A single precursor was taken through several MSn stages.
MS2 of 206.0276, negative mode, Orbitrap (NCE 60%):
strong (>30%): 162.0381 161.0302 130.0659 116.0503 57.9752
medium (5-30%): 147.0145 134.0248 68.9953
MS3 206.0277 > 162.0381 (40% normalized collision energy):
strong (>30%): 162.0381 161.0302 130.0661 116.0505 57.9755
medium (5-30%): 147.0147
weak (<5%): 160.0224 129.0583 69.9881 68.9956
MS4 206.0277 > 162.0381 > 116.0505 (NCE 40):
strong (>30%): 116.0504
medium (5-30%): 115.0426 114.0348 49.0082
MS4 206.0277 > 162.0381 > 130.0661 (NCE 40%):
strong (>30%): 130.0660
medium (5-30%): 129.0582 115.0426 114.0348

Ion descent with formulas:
C10H8NO2S- -(CO2)-> C9H8NS- -(CH2S)-> C8H6N-
C10H8NO2S- -(CO2)-> C9H8NS- -(S)-> C9H8N-
Question: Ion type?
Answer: [M-H]-
Question: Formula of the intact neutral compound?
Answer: C10H9NO2S
Question: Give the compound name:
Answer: 3,4-dimethylthieno[2,3-b]pyridine-2-carboxylic acid
Question: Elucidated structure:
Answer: O=C(O)c1sc2nccc(C)c2c1C
